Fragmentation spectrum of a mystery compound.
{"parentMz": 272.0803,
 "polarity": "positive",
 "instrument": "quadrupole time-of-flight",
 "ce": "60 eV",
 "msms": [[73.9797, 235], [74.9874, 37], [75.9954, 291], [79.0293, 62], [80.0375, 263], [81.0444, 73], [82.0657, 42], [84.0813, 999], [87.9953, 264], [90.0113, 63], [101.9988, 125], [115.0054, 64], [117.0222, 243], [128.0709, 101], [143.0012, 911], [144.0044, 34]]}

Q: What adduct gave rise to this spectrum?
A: [M+H]+
Q: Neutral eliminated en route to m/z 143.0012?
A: C6H11NO2
Q: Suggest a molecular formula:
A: C11H14ClN3O3
Q: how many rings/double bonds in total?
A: 6
Q: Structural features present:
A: carboxylic acid, amide, piperidine, pyrazole, aryl chloride
Q: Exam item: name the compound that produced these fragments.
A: 1-(4-chloro-1-methyl-1H-pyrazole-5-carbonyl)piperidine-2-carboxylic acid
Q: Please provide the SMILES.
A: C(=O)(c1c(Cl)cnn1C)N1CCCCC1C(=O)O
